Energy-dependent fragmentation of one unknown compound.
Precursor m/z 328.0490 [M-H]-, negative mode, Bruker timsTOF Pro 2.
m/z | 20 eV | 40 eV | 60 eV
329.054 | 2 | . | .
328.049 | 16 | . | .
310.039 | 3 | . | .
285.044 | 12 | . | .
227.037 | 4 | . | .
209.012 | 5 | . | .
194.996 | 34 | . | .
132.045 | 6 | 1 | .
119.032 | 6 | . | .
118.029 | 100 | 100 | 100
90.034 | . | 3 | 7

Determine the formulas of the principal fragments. 285.044 C15H10ClN2O2-, 194.996 C8H4ClN2O2-, 118.029 C7H4NO-
What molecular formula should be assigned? C16H12ClN3O3
Structural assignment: N#Cc1ccccc1OCC(=O)Nc1cccc(Cl)c1C(N)=O
